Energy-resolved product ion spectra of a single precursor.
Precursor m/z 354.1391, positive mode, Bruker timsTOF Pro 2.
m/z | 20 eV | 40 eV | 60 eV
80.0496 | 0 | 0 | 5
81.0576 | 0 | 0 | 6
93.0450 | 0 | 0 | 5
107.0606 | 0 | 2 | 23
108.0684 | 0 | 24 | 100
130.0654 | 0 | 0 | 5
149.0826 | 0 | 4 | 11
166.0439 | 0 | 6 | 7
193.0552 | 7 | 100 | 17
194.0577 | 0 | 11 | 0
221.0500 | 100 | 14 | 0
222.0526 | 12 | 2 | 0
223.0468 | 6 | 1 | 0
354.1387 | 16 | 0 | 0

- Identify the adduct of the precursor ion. [M+H]+
- Peak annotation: 221.0500 C9H9N4OS+, 193.0552 C8H9N4S+, 149.0826 C7H9N4+
- Which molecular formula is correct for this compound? C18H19N5OS
- Putative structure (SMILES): Cc1cc(C)n2c(SCC(=O)N3c4ccccc4CC3C)nnc2n1
